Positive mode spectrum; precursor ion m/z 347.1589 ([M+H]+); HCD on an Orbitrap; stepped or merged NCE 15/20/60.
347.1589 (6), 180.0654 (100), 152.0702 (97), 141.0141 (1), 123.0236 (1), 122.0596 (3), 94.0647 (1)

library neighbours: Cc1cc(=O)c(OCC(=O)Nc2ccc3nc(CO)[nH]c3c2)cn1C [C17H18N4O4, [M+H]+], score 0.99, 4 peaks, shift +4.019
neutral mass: 346.1529
candidate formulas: C8H24Cl2N10O (+1.3 ppm), C18H22N2O5 (-3.6 ppm), C22H22N2S (+3.6 ppm), C9H24FN6O5P (-3.9 ppm); 34 CHNOPSFCl formulas within 5 ppm
formula: C18H22N2O5
fragments: 180.0654 C9H10NO3+; 152.0702 C8H10NO2+
smiles: COc1ccccc1OCCNC(=O)Cn1cc(OC)c(=O)cc1C
